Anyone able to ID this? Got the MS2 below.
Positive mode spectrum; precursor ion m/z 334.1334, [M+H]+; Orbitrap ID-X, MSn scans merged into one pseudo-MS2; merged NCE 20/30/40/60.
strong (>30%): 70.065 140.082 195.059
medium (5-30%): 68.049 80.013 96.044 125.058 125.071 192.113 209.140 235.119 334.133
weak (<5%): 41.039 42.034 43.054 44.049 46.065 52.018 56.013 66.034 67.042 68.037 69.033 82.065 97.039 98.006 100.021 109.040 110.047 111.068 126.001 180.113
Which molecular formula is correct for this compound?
C15H19N5O2S
2D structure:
CN(C)c1ccc(OC2CCN(C(=O)Nc3cccs3)C2)nn1
